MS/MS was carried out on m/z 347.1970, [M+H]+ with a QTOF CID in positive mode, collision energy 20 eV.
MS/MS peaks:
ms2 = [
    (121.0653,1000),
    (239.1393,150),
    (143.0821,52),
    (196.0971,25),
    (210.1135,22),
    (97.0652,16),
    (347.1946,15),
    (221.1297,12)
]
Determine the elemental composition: C19H26N2O4
Structure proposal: COc1ccc(CN2CC(C(=O)NCCC3CCCO3)CC2=O)cc1
